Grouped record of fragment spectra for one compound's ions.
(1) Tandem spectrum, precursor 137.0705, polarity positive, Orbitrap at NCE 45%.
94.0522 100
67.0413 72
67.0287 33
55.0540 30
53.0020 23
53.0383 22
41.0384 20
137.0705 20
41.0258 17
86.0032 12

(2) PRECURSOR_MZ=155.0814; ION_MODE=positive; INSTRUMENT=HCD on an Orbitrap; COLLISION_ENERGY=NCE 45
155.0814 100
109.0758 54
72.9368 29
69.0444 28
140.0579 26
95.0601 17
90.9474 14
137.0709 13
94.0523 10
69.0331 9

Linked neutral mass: 154.0738 from 137.0705 as [M+H-H2O]+; 154.0741 from 155.0814 as [M+H]+
Neutral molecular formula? C7H10N2O2
Which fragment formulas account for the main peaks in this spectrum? from the [M+H]+ precursor, 140.0579 C6H8N2O2+; 137.0709 C7H9N2O+; 109.0758 C6H9N2+; 95.0601 C5H7N2+; 69.0444 C3H5N2+
What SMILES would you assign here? CC(C)c1cc(C(=O)O)n[nH]1
State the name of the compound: 5-isopropyl-1H-pyrazole-3-carboxylic acid
